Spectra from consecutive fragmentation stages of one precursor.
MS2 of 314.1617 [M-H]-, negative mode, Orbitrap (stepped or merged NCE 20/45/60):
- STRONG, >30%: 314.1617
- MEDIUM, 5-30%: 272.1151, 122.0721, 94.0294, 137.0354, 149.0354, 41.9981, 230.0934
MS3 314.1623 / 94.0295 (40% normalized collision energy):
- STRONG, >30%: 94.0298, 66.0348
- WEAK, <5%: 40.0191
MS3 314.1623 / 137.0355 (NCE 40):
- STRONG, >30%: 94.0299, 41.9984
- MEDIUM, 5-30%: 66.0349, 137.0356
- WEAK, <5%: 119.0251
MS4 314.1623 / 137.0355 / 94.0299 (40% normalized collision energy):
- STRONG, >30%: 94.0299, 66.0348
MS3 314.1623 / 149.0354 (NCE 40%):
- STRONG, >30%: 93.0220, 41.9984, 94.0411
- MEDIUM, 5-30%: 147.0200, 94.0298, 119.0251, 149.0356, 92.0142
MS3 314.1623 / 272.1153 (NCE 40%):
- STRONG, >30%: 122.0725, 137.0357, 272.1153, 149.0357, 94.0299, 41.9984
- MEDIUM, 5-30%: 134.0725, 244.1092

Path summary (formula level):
C16H20N5O2-, minus C11H16N4O gives C5H4NO-
C16H20N5O2-, minus C10H15N3 gives C6H5N2O2-, minus CHNO gives C5H4NO-
C16H20N5O2-, minus C9H15N3 gives C7H5N2O2-
C16H20N5O2-, minus C3H6 gives C13H14N5O2-
{"formula": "C16H21N5O2", "name": "5-{4-[4-(propan-2-yl)-4H-1,2,4-triazol-3-yl]piperidine-1-carbonyl}pyridin-3-ol", "smiles": "c1c(O)cncc1C(=O)N1CCC(c2nncn2C(C)C)CC1"}
